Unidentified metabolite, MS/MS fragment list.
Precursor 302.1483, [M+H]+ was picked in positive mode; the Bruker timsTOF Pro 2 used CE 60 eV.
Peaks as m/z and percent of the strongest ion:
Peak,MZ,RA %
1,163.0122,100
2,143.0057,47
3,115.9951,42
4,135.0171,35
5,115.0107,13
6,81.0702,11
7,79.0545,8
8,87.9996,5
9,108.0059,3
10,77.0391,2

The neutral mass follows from [M+H]+ as 302.1483 - 1.0073 = 301.1410 Da.
Candidate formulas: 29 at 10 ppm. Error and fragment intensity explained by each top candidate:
C16H22ClF2N +0.5 ppm, 65%
C9H24FN5OS2 +1.3 ppm, 70%
C14H18F3N3O +2.7 ppm, 100%
C12H23N5S2 +5.1 ppm, 60%
Since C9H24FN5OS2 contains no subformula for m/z 115.0107, and C14H18F3N3O yields C4HF2N2+, the latter is preferred.
Fragment-based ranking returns C14H18F3N3O; error = +2.7 ppm, RDBE = 6.
Assigned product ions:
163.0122 C5H2F3N2O+, loss of C9H17N
143.0057 C5HF2N2O+, loss of C9H18FN
135.0171 C4H2F3N2+, loss of C10H17NO
115.0107 C4HF2N2+, loss of C10H18FNO
81.0702 C6H9+, loss of C8H10F3N3O
Spectrum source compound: CC(C)C1N(C(=O)c2nc[nH]c2C(F)(F)F)CC12CCC2, C14H18F3N3O.
